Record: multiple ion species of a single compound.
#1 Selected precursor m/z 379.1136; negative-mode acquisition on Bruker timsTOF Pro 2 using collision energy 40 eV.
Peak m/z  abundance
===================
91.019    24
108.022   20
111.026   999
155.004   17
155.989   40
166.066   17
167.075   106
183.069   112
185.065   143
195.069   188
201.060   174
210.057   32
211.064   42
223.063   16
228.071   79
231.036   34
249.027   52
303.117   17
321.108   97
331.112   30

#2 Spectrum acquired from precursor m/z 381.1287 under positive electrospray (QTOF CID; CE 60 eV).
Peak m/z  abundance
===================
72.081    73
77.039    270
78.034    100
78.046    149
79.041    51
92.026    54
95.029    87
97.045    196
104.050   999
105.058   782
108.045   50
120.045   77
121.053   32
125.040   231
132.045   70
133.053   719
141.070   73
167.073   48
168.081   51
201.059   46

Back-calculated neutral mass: 380.1209 from 379.1136 as [M-H]-; 380.1214 from 381.1287 as [M+H]+.
1. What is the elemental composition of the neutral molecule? C18H21FN2O4S
2. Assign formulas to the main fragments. from the [M-H]- precursor, 321.108 C16H18FN2O2S-; 111.026 C6H4FO-
3. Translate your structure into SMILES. CCN(CC)S(=O)(=O)c1ccc(NC(=O)COc2ccccc2F)cc1
